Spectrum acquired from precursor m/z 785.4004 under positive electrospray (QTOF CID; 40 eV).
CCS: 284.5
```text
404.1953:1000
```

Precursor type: [2M+Na]+
Molecular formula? C22H27N3O3
What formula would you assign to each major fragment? 404.1953 C22H27N3NaO3+
